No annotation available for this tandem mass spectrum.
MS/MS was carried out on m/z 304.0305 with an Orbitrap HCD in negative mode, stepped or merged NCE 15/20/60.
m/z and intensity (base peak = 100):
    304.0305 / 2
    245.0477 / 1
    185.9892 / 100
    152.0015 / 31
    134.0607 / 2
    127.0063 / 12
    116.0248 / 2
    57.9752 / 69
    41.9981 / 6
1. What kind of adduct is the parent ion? [M-H]-
2. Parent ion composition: C14H11ClN3OS-
3. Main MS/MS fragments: 185.9892 C6H5ClN3S-; 127.0063 C5H4ClN2-; 57.9752 CNS-; 41.9981 CNO-
4. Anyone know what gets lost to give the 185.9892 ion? C8H6O
5. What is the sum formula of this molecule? C14H12ClN3OS
6. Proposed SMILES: O=C(Cc1ccccc1)NC(=S)Nc1ccc(Cl)cn1
